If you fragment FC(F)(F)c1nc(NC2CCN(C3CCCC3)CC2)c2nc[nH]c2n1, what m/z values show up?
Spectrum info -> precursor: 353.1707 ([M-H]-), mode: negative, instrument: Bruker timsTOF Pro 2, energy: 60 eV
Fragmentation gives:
132.0308 47 C5H2N5-
201.0259 100
202.0351 22 C6H3F3N5-
214.0366 9 C7H3F3N5-
228.0464 8
353.1752 10
CCS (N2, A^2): 195.1
